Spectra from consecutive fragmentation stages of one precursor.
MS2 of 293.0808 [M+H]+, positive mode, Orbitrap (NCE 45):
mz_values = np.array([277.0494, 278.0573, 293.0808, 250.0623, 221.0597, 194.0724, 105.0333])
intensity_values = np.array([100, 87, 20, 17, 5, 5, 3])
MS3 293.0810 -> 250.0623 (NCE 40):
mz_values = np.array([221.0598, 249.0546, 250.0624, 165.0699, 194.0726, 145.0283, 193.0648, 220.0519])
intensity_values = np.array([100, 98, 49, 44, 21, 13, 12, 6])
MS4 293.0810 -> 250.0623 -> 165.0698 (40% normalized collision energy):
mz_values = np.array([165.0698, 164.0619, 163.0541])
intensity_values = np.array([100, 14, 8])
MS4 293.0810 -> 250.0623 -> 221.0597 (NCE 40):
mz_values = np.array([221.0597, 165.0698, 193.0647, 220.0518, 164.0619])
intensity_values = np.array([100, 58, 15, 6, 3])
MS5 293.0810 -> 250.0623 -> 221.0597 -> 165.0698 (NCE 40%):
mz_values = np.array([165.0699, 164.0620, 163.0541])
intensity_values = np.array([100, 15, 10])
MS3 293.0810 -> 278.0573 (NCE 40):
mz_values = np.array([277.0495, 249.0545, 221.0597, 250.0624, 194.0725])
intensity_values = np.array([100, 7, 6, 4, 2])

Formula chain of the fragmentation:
C18H13O4+ -(C2H3O)-> C16H10O3+ -(CHO)-> C15H9O2+ -(C2O2)-> C13H9+
C18H13O4+ -(CH3)-> C17H10O4+
Formula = C18H12O4
Class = Flavonoids
Np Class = Shikimates and Phenylpropanoids / Flavonoids
Smiles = COc1c(-c2ccccc2)oc2c(ccc3occc32)c1=O
Name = Karanjin
Reported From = Pongamia pinnata, Lonchocarpus heptaphyllus and others
